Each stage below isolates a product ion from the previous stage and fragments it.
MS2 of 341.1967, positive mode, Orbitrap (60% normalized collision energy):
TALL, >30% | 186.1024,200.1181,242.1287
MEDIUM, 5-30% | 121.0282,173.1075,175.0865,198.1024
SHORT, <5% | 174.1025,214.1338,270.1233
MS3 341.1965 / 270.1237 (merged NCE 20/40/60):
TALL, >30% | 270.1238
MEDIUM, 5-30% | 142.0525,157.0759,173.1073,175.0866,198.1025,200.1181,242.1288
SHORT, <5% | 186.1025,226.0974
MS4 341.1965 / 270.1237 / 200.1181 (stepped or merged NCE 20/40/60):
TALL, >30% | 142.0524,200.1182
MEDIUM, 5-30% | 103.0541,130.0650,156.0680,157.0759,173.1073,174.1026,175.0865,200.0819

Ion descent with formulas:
C19H25N4O2+, minus C4H9N gives C15H16N3O2+, minus C3H2O2 gives C12H14N3+
PRECURSOR_TYPE: [M+H]+
Which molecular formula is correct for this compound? C19H24N4O2
SMILES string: Cc1cc(C)c2ccc(N3CCOC(C(=O)N4CCCC4)C3)nc2n1
Compound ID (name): 2,4-dimethyl-7-[2-(pyrrolidine-1-carbonyl)morpholin-4-yl]-1,8-naphthyridine
